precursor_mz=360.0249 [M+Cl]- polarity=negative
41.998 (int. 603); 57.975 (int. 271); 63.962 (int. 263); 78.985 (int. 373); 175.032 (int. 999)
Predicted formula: C13H15N3O3S2. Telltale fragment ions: 41.998 = cyanate. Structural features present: sulfone, urea, benzene ring. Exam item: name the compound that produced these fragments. 3-(2-methanesulfonylethyl)-1-(3-phenyl-1,2-thiazol-5-yl)urea. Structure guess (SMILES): CS(=O)(=O)CCNC(=O)Nc1cc(-c2ccccc2)ns1. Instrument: Orbitrap ID-X. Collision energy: 60% (normalized).
